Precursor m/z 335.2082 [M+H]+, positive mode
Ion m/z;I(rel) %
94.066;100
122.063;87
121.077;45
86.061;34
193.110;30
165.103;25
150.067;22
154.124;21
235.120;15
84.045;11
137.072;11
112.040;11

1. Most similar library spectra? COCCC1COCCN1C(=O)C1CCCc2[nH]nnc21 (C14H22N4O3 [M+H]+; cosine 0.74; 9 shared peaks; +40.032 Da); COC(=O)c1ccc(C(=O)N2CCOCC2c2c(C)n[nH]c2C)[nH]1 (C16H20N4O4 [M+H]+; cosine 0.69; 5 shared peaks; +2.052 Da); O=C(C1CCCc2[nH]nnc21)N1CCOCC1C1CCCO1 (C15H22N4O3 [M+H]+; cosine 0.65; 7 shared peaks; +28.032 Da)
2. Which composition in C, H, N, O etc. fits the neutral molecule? C17H26N4O3
3. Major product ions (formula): 193.110 C9H13N4O+; 154.124 C9H16NO+; 150.067 C7H8N3O+; 94.066 C6H8N+; 86.061 C4H8NO+
4. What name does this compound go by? 4-[3-(2-methoxycyclopentyl)morpholine-4-carbonyl]-4,5,6,7-tetrahydro-1H-1,2,3-benzotriazole
5. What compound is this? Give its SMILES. C1CCC(C2COCCN2C(=O)C2CCCc3[nH]nnc32)C1OC
6. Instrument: Bruker timsTOF Pro 2
7. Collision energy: 40 eV
8. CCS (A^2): 178.1
